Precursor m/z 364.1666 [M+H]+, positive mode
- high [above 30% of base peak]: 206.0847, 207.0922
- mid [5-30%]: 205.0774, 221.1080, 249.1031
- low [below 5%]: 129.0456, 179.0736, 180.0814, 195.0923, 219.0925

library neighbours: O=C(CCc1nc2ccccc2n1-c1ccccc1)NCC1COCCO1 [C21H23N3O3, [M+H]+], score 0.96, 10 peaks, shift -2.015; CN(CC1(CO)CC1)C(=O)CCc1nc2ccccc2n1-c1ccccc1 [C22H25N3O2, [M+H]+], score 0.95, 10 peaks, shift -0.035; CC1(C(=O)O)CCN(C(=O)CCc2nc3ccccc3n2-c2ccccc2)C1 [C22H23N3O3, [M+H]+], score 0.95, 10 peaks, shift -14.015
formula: C21H21N3O3
precursor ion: C21H22N3O3+
smiles: OC(=O)C1CCN(C(=O)CCc2nc3ccccc3n2-c2ccccc2)C1
instrument: Bruker timsTOF Pro 2
collision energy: 60 eV
ccs: 190.6
